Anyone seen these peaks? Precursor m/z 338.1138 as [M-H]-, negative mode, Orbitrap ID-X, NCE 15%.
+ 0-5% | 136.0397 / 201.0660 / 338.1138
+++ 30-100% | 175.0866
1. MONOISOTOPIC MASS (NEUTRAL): 339.1219
2. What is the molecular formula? C18H17N3O4
3. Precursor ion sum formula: C18H16N3O4-
4. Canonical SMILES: CNC(=O)C1Cc2ccccc2N1C(=O)Nc1ccc2c(c1)OCO2
